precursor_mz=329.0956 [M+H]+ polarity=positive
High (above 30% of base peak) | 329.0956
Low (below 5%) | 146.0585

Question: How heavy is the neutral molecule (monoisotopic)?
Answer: 328.0884
Question: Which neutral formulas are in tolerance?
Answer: C15H10F2N6O (-0.3 ppm), C12H19F2O6P (-1.2 ppm), C12H19F3N2OS2 (-2.3 ppm), C14H20ClF3OS (+2.4 ppm), C14H14F2N2O5 (+3.8 ppm); 39 CHNOPSFCl formulas within 5 ppm
Question: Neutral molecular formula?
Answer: C15H10F2N6O
Question: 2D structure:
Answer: O=c1n(Cc2ccc(F)c(F)c2)nc2c(-n3ccnc3)nccn12
Question: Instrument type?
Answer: Orbitrap ID-X
Question: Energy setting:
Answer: NCE 20
